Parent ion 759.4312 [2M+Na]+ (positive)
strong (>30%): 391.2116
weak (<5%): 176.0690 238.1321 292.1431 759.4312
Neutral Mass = 368.2212
Formula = C21H28N4O2
Fragments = 391.2116 C21H28N4NaO2+; 238.1321 C13H17N3Na+; 176.0690 C8H11NNaO2+
Smiles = CC1CC1C(=O)NCCC(=O)Nc1nc2ccccc2n1C1CCCCC1
Instrument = Bruker timsTOF Pro 2
Collision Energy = stepped 20/40/60 eV
Ccs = 275.6
